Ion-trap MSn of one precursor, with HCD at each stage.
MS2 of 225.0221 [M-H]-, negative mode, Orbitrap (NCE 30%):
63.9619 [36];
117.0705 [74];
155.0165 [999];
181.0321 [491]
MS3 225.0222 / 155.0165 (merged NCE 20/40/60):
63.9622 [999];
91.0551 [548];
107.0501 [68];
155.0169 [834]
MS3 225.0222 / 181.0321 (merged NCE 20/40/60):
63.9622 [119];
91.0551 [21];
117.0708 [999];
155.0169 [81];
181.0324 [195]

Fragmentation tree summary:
C10H9O4S-, minus C3H2O2 gives C7H7O2S-
C10H9O4S-, minus CO2 gives C9H9O2S-
Question: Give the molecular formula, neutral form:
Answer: C10H10O4S
Question: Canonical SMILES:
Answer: c1cc(C)cc2c1S(=O)(=O)C(C(=O)O)C2
